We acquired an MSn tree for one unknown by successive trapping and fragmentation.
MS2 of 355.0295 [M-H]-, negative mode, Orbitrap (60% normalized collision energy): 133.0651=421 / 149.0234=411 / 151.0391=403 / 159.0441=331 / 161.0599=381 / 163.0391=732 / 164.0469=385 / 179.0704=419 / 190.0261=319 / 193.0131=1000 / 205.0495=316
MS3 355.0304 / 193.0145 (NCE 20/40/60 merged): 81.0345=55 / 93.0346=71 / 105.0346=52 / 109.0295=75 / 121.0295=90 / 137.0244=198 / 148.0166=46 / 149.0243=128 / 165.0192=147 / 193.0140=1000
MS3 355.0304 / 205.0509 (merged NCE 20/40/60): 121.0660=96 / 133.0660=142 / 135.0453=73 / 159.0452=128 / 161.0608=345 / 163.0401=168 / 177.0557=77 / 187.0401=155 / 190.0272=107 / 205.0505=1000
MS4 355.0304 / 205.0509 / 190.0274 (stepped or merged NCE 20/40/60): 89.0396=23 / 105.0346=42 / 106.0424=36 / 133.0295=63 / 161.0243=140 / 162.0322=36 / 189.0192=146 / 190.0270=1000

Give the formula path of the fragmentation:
C14H11O11-, minus C5H6O6 gives C9H5O5-
Suggest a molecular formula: C14H12O11
Structure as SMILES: O=C(O)CC(C(=O)O)C1c2c(cc(O)c(O)c2O)C(=O)OC1C(=O)O
Compound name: (2R)-2-[(3S)-3-carboxy-5,6,7-trihydroxy-1-oxo-3,4-dihydro-1H-2-benzopyran-4-yl]butanedioic acid
